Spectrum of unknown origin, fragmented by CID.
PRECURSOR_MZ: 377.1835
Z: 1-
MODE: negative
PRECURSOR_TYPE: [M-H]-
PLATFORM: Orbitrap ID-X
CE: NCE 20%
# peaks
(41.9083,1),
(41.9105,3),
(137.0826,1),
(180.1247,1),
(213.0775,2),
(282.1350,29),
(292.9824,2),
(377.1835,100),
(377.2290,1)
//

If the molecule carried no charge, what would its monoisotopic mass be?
378.1917
Can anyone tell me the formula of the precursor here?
C19H21N8O-
Fragment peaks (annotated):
282.1350 C15H16N5O-
Calculated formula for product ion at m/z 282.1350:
C15H16N5O-
Which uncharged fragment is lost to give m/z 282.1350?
C4H5N3
Suggest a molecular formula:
C19H22N8O
RDBE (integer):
13
Predicted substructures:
amide, tertiary amine, benzene ring, piperazine
Candidate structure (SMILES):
Cc1nc(CN2CCN(c3ccc(C(=O)Nc4ccccc4)nn3)CC2)n[nH]1
